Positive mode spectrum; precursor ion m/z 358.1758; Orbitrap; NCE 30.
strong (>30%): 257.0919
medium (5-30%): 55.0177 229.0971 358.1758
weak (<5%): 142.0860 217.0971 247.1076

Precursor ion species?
[M+H]+
What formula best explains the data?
C19H23N3O4
Report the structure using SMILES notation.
CCOc1ccc(-c2cc(=O)n(CC(=O)NCC3CCCO3)cn2)cc1
